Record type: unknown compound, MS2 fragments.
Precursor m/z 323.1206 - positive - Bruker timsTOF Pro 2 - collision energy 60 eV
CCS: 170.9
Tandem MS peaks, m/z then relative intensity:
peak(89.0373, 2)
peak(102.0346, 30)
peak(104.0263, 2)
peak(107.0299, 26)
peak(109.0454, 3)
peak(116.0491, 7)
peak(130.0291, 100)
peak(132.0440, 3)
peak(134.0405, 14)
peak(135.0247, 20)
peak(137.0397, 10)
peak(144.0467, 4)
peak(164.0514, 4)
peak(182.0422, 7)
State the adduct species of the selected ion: [M+H]+
Q: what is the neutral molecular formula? C16H16F2N2O3
Predicted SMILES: O=C(CN1C(=O)c2ccccc2C(F)(F)C1=O)NCC1CCC1
